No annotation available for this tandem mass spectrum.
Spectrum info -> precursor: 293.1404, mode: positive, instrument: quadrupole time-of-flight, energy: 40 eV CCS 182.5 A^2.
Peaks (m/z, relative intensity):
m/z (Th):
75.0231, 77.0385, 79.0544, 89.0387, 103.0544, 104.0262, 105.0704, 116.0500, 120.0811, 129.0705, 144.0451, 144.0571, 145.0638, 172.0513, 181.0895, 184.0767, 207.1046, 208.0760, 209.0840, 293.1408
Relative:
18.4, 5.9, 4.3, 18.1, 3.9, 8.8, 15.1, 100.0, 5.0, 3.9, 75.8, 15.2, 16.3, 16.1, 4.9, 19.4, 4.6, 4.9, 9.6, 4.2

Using [M+H]+, the arithmetic 293.1404 - 1.0073 gives 292.1331 Da for M.
The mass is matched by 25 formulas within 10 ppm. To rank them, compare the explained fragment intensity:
C17H16N4O +2.4 ppm, 100%
C14H17FN4O2 -1.5 ppm, 99%
C14H20N4OS -9.1 ppm, 95%
C15H21N2O2P -3.2 ppm, 89%
C16H21ClN2O -3.8 ppm, 81%
The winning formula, C17H16N4O, shows a +2.4 ppm deviation and RDBE 12.
Explaining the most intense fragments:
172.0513 C9H6N3O+, loss of C8H11N
144.0571 C8H6N3+, loss of C9H11NO
116.0500 C8H6N+, loss of C9H11N3O
89.0387 C7H5+, loss of C10H12N4O
75.0231 C6H3+, loss of C11H14N4O
Assigned: N-(2,5-dimethylphenyl)-3-(1H-1,2,3-triazol-1-yl)benzamide / C17H16N4O / Cc1ccc(C)c(NC(=O)c2cccc(-n3ccnn3)c2)c1
